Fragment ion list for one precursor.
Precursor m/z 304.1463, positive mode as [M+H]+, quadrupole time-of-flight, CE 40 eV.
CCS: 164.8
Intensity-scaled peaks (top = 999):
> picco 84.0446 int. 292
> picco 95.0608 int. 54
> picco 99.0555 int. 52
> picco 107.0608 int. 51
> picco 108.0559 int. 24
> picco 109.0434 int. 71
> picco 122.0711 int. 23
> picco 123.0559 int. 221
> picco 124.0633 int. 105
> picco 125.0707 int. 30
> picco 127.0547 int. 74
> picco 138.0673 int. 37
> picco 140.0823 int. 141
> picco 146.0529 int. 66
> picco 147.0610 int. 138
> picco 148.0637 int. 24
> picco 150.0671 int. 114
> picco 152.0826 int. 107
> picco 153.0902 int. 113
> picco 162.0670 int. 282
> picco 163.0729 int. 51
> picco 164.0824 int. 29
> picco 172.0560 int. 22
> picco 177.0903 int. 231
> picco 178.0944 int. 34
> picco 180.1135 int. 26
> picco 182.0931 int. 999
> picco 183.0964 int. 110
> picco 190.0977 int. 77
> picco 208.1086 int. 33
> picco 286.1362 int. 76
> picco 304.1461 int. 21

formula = C16H18FN3O2
groups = alcohol, methoxy, aniline nitrogen, benzene ring, pyrrolidine, pyrimidine, aryl fluoride
name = 5-(4-fluorophenyl)-1-(4-methoxy-6-methylpyrimidin-2-yl)pyrrolidin-3-ol
smiles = c1(OC)cc(C)nc(N2CC(O)CC2c2ccc(F)cc2)n1
